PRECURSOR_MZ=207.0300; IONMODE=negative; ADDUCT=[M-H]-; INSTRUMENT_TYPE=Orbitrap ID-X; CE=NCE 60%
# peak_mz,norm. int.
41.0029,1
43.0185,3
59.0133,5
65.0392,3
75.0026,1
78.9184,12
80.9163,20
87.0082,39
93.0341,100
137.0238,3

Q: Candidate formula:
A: C10H8O5
Q: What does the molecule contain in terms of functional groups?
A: carboxylic acid, ester, ketone, benzene ring
Q: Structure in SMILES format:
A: CC(=O)C(=O)Oc1ccccc1C(=O)O
